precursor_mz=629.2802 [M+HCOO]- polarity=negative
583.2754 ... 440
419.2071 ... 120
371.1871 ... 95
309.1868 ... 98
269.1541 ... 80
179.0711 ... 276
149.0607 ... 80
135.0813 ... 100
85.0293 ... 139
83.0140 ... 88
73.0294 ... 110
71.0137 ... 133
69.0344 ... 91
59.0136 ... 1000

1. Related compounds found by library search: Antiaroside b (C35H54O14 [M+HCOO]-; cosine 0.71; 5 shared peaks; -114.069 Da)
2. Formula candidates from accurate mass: C29H44O12 (-2.2 ppm), C36H41ClF4 (-2.2 ppm), C23H42F2N6O7S (+2.8 ppm); 227 CHNOPSFCl formulas within 5 ppm
3. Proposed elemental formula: C29H44O12
4. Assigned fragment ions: 583.2754 C29H43O12-; 179.0711 C10H11O3-; 85.0293 C4H5O2-; 71.0137 C3H3O2-; 59.0136 C2H3O2-
5. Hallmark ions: 59.0136 = acetate or sugar cross-ring ion
6. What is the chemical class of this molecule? Steroids and steroid derivatives / Steroid lactones
7. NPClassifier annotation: Terpenoids / Steroids
8. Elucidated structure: CC1OC(OC2CC(O)C3(CO)C4C(O)CC5(C)C(C6=CC(=O)OC6)CCC5(O)C4CCC3(O)C2)C(O)C(O)C1O
9. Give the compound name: ouabain
10. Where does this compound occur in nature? Strophanthus kombe, Strophanthus gratus, among others
11. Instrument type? Orbitrap ID-X
12. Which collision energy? stepped or merged NCE 15/20/60
